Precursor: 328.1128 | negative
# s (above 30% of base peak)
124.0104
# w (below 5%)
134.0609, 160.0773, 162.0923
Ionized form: [M-H]-. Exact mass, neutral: 329.1198. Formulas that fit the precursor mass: C17H19N3O2S (+0.8 ppm), C11H21F2N3O4S (-6.1 ppm), C9H18ClF2N7O2 (+6.7 ppm), C13H15N9S (+9.0 ppm); 52 CHNOPSFCl formulas within 10 ppm. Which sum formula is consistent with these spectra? C17H19N3O2S. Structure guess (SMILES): CSc1ccc(NC(=O)c2cc3c([nH]c2=O)CCCCC3)cn1. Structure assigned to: N-[6-(methylsulfanyl)pyridin-3-yl]-2-oxo-1H,2H,5H,6H,7H,8H,9H-cyclohepta[b]pyridine-3-carboxamide. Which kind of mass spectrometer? Bruker timsTOF Pro 2. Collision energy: 60 eV. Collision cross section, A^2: 185.6.
